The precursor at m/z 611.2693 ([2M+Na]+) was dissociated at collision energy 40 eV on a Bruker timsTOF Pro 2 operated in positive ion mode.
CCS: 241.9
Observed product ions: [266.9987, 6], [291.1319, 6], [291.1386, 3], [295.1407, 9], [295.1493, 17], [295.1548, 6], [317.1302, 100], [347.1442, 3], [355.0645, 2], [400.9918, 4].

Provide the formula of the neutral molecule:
C15H22N2O2S
Groups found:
amide; tertiary amine; morpholine; pyrrolidine; thiophene
Can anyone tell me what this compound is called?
2-(2-methylmorpholin-4-yl)-1-[2-(thiophen-2-yl)pyrrolidin-1-yl]ethan-1-one
SMILES:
CC1CN(CC(=O)N2CCCC2c2cccs2)CCO1
